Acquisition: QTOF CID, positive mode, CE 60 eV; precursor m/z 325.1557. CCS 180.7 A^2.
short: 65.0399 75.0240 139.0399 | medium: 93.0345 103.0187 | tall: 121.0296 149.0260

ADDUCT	[M+H]+
FRAGMENTS	149.0260 C11H3N+; 121.0296 C7H5O2+; 103.0187 C7H3O+; 93.0345 C6H5O+
FORMULA	C19H20N2O3
RDBE	11
SMILES	O=C(O)c1ccc(C(=O)N2CCCC(Nc3ccccc3)C2)cc1
